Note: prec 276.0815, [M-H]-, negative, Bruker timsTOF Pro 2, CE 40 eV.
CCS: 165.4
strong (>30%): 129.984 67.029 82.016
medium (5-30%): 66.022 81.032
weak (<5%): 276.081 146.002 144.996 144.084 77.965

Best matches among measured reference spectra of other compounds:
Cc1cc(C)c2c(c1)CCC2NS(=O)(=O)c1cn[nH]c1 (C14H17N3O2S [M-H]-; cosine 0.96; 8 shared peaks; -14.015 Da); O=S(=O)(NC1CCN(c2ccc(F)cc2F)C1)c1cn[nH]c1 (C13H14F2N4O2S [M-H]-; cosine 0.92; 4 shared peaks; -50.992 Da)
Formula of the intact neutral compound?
C13H15N3O2S
Which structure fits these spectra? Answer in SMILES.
c1c(C)ccc2c1CCC2NS(=O)(=O)c1cn[nH]c1
